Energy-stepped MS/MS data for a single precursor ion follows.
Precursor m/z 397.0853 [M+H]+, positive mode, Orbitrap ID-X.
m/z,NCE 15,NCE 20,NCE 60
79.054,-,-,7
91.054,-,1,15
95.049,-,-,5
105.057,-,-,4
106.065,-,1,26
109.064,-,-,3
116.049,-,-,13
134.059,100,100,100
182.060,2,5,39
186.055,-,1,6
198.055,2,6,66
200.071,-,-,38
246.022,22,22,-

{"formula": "C20H16N2O5S", "smiles": "CN1C(=O)c2cccc3c(S(=O)(=O)N(C)c4ccccc4C(=O)O)ccc1c23"}
